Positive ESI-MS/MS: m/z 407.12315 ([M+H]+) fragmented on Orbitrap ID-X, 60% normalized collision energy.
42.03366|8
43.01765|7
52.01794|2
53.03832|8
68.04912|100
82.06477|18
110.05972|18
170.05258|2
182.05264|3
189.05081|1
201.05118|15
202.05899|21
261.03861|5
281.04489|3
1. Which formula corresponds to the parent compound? C20H20F2N2O3S
2. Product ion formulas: 202.05899 C13H8F2+; 201.05118 C13H7F2+; 182.05264 C13H7F+; 110.05972 C6H8NO+; 82.06477 C5H8N+; 68.04912 C4H6N+
3. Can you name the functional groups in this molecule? sulfone, secondary amine, benzene ring, aryl fluoride
4. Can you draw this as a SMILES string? Cc1noc(C)c1CNC(c1cccc(S(C)(=O)=O)c1)c1cc(F)ccc1F
5. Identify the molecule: [(2,5-difluorophenyl)(3-methanesulfonylphenyl)methyl][(3,5-dimethyl-1,2-oxazol-4-yl)methyl]amine
